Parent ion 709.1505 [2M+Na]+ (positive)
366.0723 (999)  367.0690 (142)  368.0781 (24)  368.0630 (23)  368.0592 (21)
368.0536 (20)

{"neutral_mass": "343.0813", "formula": "C17H17N3OS2", "instrument": "Bruker timsTOF Pro 2", "collision_energy": "20 eV", "ccs": "248.1"}
